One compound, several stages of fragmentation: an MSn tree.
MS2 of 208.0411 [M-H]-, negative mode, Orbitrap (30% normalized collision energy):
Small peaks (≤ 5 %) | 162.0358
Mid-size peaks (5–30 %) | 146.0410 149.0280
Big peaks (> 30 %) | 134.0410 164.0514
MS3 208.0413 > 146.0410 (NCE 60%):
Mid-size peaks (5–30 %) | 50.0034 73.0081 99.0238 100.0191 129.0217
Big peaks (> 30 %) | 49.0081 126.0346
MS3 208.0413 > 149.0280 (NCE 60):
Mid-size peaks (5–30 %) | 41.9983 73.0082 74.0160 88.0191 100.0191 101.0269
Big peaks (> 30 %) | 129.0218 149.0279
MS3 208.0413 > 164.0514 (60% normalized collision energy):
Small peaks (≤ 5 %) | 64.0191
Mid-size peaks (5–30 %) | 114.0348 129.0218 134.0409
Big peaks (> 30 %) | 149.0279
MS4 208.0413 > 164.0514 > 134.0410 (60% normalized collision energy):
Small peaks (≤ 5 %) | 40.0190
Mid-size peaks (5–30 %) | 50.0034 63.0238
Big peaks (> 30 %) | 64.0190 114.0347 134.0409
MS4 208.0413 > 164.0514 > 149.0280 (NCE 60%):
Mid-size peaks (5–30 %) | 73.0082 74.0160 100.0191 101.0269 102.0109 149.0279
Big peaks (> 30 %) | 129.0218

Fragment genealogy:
C10H7FNO3- -(CH2O3)-> C9H5FN-
C10H7FNO3- -(C2H3O2)-> C8H4FNO-
C10H7FNO3- -(CO2)-> C9H7FNO- -(CH2O)-> C8H5FN-
C10H7FNO3- -(CO2)-> C9H7FNO- -(CH3)-> C8H4FNO-
Best-fit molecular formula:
C10H8FNO3
Proposed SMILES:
O=C(O)CN1C(=O)Cc2cc(F)ccc21
